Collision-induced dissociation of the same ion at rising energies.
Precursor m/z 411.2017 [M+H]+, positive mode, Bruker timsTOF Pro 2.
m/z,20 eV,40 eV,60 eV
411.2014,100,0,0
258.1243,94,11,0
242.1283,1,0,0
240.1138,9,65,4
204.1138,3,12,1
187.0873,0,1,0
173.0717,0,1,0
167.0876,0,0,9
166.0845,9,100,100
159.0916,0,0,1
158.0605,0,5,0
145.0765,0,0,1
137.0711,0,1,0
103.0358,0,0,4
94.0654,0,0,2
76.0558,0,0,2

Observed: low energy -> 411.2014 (C20H26F3N4O2+) base peak; high energy -> 166.0845 (C7H11F3N+) base peak.
formula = C20H25F3N4O2
name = N-(1,5-dimethyl-3-oxo-2-phenyl-2,3-dihydro-1H-pyrazol-4-yl)-3-[3-(trifluoromethyl)piperidin-1-yl]propanamide
smiles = Cc1c(NC(=O)CCN2CCCC(C(F)(F)F)C2)c(=O)n(-c2ccccc2)n1C
